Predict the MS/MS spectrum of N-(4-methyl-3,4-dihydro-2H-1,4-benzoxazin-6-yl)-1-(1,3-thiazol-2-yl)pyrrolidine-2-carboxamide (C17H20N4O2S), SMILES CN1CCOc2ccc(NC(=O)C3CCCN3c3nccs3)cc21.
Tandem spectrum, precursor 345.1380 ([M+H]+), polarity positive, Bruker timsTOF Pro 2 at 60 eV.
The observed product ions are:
large (30-100%): [153.049]
medium (5-30%): [86.007, 111.002, 126.038, 138.025]
small (0-5%): [124.023, 125.018, 136.022]
CCS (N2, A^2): 185.1
